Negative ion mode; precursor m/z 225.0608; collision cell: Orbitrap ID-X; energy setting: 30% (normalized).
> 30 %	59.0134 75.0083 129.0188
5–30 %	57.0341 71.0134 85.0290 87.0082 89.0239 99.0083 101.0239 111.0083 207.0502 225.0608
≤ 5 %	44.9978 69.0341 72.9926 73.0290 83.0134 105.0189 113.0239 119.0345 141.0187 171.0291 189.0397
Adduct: [M-H]-
Formula: C7H14O8
Name: Glucoheptonic acid
Smiles: O=C(O)C(O)C(O)C(O)C(O)C(O)CO
